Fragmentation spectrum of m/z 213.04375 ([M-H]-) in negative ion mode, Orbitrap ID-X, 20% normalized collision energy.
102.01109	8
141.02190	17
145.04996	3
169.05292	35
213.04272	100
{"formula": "C9H11ClN2O2", "fragments": "141.02190 C6H6ClN2-", "smiles": "CC(C(=O)O)n1cc(Cl)c(C2CC2)n1"}
